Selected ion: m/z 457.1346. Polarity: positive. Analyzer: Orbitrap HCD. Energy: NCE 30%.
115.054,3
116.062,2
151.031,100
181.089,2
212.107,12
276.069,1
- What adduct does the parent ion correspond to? [M+H]+
- Possible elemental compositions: C22H27ClF2N2S2 (+0.2 ppm), C24H25ClN2O3S (-0.3 ppm), C27H21ClF4 (+1.2 ppm), C15H25ClN4O10 (+3.1 ppm), C21H24Cl2F2N4O (-4.8 ppm); 165 CHNOPSFCl formulas within 5 ppm
- Formula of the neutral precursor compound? C24H25ClN2O3S
- For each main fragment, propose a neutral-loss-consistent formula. 151.031 C9H8Cl+
- Is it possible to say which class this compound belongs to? Sulfanilides
- Molecular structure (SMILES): COc1ccc(S(=O)(=O)Nc2ccccc2CN(C)CC=Cc2ccc(Cl)cc2)cc1
- Any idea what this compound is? kn-92
